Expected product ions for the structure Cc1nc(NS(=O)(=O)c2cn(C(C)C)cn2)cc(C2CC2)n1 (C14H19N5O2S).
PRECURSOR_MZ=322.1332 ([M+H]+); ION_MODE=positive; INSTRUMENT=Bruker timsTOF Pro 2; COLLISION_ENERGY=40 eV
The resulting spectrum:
MZ, Abund %, assignment
80.0503, 13, C5H6N+
81.0573, 7, 
92.0503, 17, C6H6N+
107.0612, 15, C6H7N2+
108.0686, 16, C6H8N2+
109.0766, 19, C6H9N2+
111.0924, 16, C6H11N2+
130.9918, 71, C3H3N2O2S+
148.0879, 82, C8H10N3+
150.1035, 94, C8H12N3+
151.0873, 12, 
173.0387, 95, 
189.1140, 6, 
212.0499, 100, C8H10N3O2S+
280.0871, 25, C11H14N5O2S+
322.1344, 17, C14H20N5O2S+
